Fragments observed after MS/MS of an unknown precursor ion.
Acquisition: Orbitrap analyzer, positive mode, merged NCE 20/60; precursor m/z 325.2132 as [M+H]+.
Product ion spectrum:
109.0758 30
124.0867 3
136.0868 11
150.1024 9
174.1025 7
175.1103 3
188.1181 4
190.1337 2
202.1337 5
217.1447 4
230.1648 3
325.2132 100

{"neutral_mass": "324.2062", "precursor_ion": "C18H25N6+", "fragments": "150.1024 C8H12N3+, 136.0868 C7H10N3+, 109.0758 C6H9N2+", "formula": "C18H24N6", "rdbe": "10", "groups": "aniline nitrogen; pyrrolidine; pyrimidine", "smiles": "CCc1cc(N2CC3CN(c4ncnc(C)c4C)CC3C2)ncn1"}
